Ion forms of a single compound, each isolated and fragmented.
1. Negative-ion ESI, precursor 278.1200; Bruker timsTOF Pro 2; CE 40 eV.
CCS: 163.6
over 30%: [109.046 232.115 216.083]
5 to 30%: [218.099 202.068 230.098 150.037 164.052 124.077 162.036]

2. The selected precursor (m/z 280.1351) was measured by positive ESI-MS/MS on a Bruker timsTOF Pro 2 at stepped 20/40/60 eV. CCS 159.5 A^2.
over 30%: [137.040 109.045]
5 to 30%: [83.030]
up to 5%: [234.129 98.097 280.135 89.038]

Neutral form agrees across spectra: 279.1273 from 278.1200 as [M-H]-; 279.1278 from 280.1351 as [M+H]+.
{"formula": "C15H18FNO3", "fragments": "from the [M+H]+ precursor, 234.129 C14H17FNO+; 137.040 C8H6FO+; 109.045 C7H6F+; 98.097 C6H12N+", "smiles": "Cc1cc(F)ccc1C(=O)N1CCCC(C)C1C(=O)O", "name": "1-(4-fluoro-2-methylbenzoyl)-3-methylpiperidine-2-carboxylic acid"}
